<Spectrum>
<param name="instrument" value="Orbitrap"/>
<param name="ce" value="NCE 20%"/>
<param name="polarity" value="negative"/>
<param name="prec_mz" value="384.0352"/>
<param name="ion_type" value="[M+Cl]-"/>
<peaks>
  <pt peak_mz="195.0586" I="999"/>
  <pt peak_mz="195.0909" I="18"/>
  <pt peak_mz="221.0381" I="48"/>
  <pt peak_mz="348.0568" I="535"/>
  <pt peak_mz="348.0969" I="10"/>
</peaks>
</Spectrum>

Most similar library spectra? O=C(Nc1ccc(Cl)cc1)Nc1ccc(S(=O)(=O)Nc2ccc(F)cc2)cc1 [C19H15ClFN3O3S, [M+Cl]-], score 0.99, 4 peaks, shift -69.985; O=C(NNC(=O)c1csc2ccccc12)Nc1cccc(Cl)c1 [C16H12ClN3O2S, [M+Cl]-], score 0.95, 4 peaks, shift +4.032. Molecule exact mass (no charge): 349.0652. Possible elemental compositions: C16H16ClN3O2S (+1.8 ppm), C8H11F4N5O6 (+3.6 ppm), C14H12FN5O3S (+3.8 ppm), C9H18F2N3O5PS (-4.3 ppm); 55 CHNOPSFCl formulas within 5 ppm. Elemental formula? C16H16ClN3O2S. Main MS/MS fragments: 348.0568 C16H15ClN3O2S-. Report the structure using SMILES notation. O=C(NNC(=O)c1csc2c1CCCC2)Nc1cccc(Cl)c1.
